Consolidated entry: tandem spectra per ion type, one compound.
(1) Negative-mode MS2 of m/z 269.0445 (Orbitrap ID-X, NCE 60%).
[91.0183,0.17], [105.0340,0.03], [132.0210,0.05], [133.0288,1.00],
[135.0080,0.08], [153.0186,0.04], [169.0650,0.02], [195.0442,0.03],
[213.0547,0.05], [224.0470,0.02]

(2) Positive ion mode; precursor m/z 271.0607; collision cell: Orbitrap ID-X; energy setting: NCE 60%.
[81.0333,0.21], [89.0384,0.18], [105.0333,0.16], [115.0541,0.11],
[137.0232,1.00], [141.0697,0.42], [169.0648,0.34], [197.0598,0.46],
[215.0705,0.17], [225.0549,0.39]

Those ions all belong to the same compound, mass 270.0518 from 269.0445 as [M-H]-, 270.0534 from 271.0607 as [M+H]+.
formula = C15H10O5
fragments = from the [M-H]- precursor, 213.0547 C13H9O3-; 135.0080 C7H3O3-; 133.0288 C8H5O2-; 132.0210 C8H4O2-; 91.0183 C6H3O-
np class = Shikimates and Phenylpropanoids / Flavonoids
smiles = O=C1C(=Cc2ccc(O)c(O)c2)Oc2cc(O)ccc21
name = Sulfuretin
reported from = Toxicodendron vernicifluum, Dalbergia odorifera, Astragalus microcephalus and others
